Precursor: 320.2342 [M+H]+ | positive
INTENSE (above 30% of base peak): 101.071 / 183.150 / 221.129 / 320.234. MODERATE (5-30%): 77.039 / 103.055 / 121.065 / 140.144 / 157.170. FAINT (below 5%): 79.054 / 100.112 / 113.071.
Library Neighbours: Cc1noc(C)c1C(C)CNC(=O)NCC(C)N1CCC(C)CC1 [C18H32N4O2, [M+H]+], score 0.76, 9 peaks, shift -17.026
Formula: C18H29N3O2
Precursor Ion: C18H30N3O2+
Fragments: 221.129 C12H17N2O2+; 183.150 C10H19N2O+; 101.071 C4H9N2O+
Groups: alcohol, tertiary amine, urea, benzene ring, piperidine
Name: 3-[(1S)-2-hydroxy-1-phenylethyl]-1-[2-(4-methylpiperidin-1-yl)propyl]urea
Smiles: CC1CCN(C(C)CNC(=O)NC(CO)c2ccccc2)CC1
Instrument: Bruker timsTOF Pro 2
Collision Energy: 20/40/60 eV combined
Ccs: 179.7
